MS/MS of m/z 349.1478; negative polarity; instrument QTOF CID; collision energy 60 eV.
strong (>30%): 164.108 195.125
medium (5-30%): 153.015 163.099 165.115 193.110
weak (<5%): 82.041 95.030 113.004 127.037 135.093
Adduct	[M-H]-
Formula	C17H20F2N4O2
Precursor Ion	C17H19F2N4O2-
Rdbe	9
Smiles	COCc1n[nH]c(C2CCCCN2C(=O)Cc2cc(F)ccc2F)n1
